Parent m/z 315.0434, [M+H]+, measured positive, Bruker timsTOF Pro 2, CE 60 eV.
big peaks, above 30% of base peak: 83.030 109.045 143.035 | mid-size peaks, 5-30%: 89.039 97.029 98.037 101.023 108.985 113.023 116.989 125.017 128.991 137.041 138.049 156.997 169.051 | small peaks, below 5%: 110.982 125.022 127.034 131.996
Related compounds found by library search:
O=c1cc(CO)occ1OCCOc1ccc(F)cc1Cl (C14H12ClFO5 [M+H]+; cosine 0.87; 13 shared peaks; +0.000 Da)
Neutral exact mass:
314.0357
Top-ranked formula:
C14H12ClFO5
State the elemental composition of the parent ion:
C14H13ClFO5+
Exercise: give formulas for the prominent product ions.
137.041 C8H6FO+, 109.045 C7H6F+, 83.030 C5H4F+
2D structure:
O=c1cc(CO)occ1OCCOc1ccc(Cl)c(F)c1
